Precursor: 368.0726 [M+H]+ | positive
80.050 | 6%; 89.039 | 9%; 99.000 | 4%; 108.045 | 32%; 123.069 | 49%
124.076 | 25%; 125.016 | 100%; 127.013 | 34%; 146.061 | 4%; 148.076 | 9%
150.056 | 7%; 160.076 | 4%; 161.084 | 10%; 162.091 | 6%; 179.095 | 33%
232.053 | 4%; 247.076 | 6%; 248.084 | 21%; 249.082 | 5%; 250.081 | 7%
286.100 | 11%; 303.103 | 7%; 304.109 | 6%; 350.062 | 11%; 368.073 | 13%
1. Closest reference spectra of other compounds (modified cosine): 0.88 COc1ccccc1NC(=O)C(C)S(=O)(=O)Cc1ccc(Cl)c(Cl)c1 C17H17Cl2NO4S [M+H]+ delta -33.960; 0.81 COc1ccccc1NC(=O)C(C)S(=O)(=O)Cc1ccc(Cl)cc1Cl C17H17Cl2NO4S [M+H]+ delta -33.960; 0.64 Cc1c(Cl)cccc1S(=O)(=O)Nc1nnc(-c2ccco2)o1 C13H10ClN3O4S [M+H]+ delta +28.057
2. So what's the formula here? C17H18ClNO4S
3. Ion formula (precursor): C17H19ClNO4S+
4. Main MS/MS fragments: 350.062 C17H17ClNO3S+; 179.095 C10H13NO2+; 161.084 C10H11NO+; 125.016 C7H6Cl+; 124.076 C7H10NO+; 123.069 C7H9NO+; 108.045 C6H6NO+; 89.039 C7H5+
5. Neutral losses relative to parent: H2O (water) to 350.062
6. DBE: 9
7. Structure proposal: COc1ccccc1NC(=O)C(C)S(=O)(=O)Cc1cccc(Cl)c1
8. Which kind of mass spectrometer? Bruker timsTOF Pro 2
9. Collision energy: 20/40/60 eV combined
10. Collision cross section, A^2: 172.1
